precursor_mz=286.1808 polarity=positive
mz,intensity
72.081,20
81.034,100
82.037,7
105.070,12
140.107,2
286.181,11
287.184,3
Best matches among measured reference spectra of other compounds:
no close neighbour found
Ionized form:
[M+H]+
What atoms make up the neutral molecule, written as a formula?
C18H23NO2
Q: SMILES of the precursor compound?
c1ccccc1C(C)CC(=O)N(Cc1ccco1)C(C)C
Which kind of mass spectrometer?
Bruker timsTOF Pro 2
CE:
20/40/60 eV combined
Collision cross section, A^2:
165.9
